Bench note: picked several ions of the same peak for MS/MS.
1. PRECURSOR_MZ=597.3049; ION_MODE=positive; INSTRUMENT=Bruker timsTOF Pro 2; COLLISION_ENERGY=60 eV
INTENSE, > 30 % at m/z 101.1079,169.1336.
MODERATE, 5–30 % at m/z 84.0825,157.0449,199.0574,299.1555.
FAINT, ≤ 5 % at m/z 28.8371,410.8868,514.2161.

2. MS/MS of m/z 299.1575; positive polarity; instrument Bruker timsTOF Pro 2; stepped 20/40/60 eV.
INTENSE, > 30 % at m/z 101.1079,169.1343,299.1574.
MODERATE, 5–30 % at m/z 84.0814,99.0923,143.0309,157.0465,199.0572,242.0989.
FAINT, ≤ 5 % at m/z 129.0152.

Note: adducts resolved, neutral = 298.1488 from 597.3049 as [2M+H]+, 298.1502 from 299.1575 as [M+H]+.
Best-fit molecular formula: C15H20F2N2O2. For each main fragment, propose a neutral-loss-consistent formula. from the [2M+H]+ precursor, 169.1336 C9H17N2O+; 101.1079 C5H13N2+; 84.0825 C5H10N+. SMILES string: CC1CN(C(=O)CCCOc2ccc(F)cc2F)CCN1. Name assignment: 4-(2,4-difluorophenoxy)-1-(3-methylpiperazin-1-yl)butan-1-one.
